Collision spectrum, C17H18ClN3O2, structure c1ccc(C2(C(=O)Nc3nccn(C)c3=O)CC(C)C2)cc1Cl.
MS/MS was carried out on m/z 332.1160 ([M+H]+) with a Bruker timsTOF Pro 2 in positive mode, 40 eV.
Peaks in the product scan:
115.055:12[C9H7+] 125.016:29[C7H6Cl+] 128.063:15[C10H8+] 129.070:47[C10H9+] 143.086:42[C11H11+] 144.094:100[C11H12+] 151.032:49[C9H8Cl+] 179.063:64[C11H12Cl+]
Ion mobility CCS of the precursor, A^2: 180.0
